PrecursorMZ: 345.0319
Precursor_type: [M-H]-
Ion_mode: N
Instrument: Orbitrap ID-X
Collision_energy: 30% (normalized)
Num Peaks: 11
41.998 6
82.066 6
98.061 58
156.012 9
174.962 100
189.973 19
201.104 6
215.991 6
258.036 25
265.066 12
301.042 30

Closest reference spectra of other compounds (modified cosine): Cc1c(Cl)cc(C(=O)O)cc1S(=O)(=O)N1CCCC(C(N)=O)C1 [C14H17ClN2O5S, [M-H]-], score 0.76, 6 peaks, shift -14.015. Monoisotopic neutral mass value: 346.0390. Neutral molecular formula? C13H15ClN2O5S. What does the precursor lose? CO2 (carbon dioxide) to 301.042. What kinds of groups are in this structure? carboxylic acid, amide, sulfonamide, benzene ring, piperidine, aryl chloride. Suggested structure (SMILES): NC(=O)C1CCCN(S(=O)(=O)c2ccc(C(=O)O)cc2Cl)C1.
